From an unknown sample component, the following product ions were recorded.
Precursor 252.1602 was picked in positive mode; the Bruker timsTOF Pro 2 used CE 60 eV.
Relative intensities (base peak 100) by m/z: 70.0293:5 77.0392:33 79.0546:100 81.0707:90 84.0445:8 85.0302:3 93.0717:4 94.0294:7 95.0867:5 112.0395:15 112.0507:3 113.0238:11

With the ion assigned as [M+H]+, the free molecule has mass 252.1602 - 1.0073 = 251.1529.
Entry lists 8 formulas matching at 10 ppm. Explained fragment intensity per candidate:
C7H21N7OS +0.4 ppm, 39%
C14H21NO3 +3.1 ppm, 100%
C12H23F2NS +4.0 ppm, 40%
C12H18FN5 -6.8 ppm, 93%
C7H18FN7O2 +9.2 ppm, 55%
m/z 112.0395 -> C5H6NO2+ (from C14H21NO3); no match within C12H18FN5.
Chosen: C14H21NO3. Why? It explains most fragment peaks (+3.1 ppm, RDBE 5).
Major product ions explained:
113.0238 C5H5O3+, loss of C9H17N
112.0395 C5H6NO2+, loss of C9H16O
94.0294 C5H4NO+, loss of C9H18O2
84.0445 C4H6NO+, loss of C10H16O2
81.0707 C6H9+, loss of C8H13NO3
79.0546 C6H7+, loss of C8H15NO3
77.0392 C6H5+, loss of C8H17NO3
Conclusion: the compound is O=C(O)C1CC1C(=O)NC1CCCC(C2CC2)C1, formula C14H21NO3.
